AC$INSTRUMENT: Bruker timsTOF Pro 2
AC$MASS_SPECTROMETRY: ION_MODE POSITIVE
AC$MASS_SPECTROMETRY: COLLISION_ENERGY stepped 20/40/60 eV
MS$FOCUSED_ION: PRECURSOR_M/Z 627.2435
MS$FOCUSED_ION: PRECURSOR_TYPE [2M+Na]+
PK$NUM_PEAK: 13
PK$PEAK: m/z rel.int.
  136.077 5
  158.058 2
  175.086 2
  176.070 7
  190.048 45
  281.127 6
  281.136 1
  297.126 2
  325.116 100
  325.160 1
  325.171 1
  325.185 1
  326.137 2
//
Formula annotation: C16H18N2O4
Exercise: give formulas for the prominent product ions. 325.116 C16H18N2NaO4+, 190.048 C8H9NNaO3+, 176.070 C10H10NO2+
Substructure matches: carboxylic acid, amide, furan
Can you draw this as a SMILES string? CC(C)c1[nH]ccc1C(=O)N1CCc2occc2C1C(=O)O
